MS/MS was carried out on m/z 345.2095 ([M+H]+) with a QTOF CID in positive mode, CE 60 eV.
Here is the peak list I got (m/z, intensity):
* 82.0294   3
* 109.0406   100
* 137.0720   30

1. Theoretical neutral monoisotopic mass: 344.2012
2. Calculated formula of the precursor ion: C19H26FN4O+
3. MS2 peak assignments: 137.0720 C7H9N2O+; 109.0406 C5H5N2O+
4. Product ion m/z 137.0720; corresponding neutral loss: C12H17FN2
5. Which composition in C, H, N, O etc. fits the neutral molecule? C19H25FN4O
6. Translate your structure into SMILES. CCn1ncc(C(=O)N2CCCN(Cc3ccc(F)cc3)CC2)c1C
